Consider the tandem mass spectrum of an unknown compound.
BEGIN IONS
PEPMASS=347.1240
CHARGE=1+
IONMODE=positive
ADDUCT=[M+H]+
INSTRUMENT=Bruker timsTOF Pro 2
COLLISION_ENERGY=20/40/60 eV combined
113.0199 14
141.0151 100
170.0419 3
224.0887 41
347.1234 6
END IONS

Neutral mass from [M+H]+: 347.1240 - 1.0073 = 346.1167 Da.
Accurate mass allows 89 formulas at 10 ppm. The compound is C15H20F2N2O3S (+1.3 ppm, 6 rings plus double bonds).
With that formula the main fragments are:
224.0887 C12H12F2NO+, loss of C3H9NO2S
141.0151 C7H3F2O+, loss of C8H18N2O2S
113.0199 C6H3F2+, loss of C9H18N2O3S
Substructures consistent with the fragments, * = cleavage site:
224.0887 *C1CCN(C(=O)c2ccc(F)cc2F)CC1
141.0151 *C(=O)c1ccc(F)cc1F
113.0199 *c1ccc(F)cc1F
Best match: N-[1-(2,4-difluorobenzoyl)piperidin-4-yl]-N-methylethane-1-sulfonamide (C15H20F2N2O3S), SMILES CCS(=O)(=O)N(C)C1CCN(C(=O)c2ccc(F)cc2F)CC1
